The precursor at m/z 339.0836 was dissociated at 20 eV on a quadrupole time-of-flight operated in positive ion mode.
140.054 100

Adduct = [M+H]+
Formula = C15H18N2O3S2
Fragments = 140.054 C7H10NS+
Rdbe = 8
Groups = sulfonamide, benzene ring, thiazole
Smiles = CCC(C)(NS(=O)(=O)c1ccc2c(c1)CCO2)c1nccs1
